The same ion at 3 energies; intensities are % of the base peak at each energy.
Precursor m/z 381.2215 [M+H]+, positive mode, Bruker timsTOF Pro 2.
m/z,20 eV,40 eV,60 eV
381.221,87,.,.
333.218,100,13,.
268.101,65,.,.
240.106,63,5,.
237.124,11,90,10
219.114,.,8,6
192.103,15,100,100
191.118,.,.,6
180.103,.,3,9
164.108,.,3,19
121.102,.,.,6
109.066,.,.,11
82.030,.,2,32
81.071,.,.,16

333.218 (C19H29N2O3+) rules the low-energy spectrum, and 192.103 (C11H14NO2+) rules the high-energy one.
FORMULA	C20H32N2O3S
SMILES	CSCCC(C(=O)NC1CCCCCC1)N1C(=O)C2CCCCC2C1=O
